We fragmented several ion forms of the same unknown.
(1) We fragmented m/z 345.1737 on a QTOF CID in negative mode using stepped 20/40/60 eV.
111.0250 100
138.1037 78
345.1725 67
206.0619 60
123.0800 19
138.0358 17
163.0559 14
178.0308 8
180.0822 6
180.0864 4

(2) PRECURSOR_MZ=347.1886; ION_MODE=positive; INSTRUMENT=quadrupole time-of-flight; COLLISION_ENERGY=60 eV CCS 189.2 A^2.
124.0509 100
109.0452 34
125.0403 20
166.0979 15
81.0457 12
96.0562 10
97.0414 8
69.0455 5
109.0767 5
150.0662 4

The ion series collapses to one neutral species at 346.1810 from 345.1737 as [M-H]-; 346.1813 from 347.1886 as [M+H]+.
Question: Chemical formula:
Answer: C18H23FN4O2
Question: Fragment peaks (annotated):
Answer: from the [M-H]- precursor, 206.0619 C11H9FNO2-; 178.0308 C9H5FNO2-; 138.1037 C7H12N3-; 138.0358 C7H5FNO-; 111.0250 C6H4FO-
Question: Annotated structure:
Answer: CC(C)c1nn(C)cc1NC(=O)NC1CCCOc2cc(F)ccc21
Question: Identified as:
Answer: 1-(8-fluoro-2,3,4,5-tetrahydro-1-benzoxepin-5-yl)-3-[1-methyl-3-(propan-2-yl)-1H-pyrazol-4-yl]urea
